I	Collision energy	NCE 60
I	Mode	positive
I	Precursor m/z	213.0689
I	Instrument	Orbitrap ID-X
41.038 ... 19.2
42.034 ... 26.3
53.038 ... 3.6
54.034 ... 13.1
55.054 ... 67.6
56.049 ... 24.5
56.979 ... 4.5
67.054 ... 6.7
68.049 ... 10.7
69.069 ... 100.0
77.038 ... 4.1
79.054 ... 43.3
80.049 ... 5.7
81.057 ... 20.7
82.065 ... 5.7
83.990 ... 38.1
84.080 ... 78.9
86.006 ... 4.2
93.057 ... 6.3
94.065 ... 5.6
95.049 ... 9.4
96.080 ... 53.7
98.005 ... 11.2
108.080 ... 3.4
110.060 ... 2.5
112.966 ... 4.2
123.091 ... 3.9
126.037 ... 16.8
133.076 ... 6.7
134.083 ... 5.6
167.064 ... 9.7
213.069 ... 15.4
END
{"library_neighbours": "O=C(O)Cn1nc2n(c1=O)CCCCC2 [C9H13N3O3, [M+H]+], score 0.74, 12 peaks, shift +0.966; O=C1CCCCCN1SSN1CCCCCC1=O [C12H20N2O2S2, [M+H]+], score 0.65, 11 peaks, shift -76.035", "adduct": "[M+H]+", "candidate_formulas": "C8H14ClFO3 (+0.3 ppm), C9H12N2O2S (-1.5 ppm), C7H6F2N6 (-2.7 ppm); 7 CHNOPSFCl formulas within 5 ppm", "formula": "C9H12N2O2S", "fragments": "84.080 C5H10N+; 83.990 C3H2NS+; 69.069 C5H9+; 56.049 C3H6N+; 55.054 C4H7+; 54.034 C3H4N+; 42.034 C2H4N+; 41.038 C3H5+", "smiles": "s1cc(C(=O)O)nc1N1CCCCC1"}
